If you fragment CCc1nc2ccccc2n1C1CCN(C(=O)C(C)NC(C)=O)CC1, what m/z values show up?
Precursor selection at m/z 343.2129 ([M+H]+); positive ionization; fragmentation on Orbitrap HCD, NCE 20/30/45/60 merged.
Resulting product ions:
Ion m/z	Abund	ion
42.034	3	C2H4N+
44.049	24	C2H6N+
55.054	16	C4H7+
56.049	19	C3H6N+
84.080	73	C5H10N+
86.060	5	C4H8NO+
105.069	8
114.054	6	C5H8NO2+
132.068	5	C8H8N2+
147.091	40	C9H11N2+
152.107	4
343.212	100	C19H27N4O2+
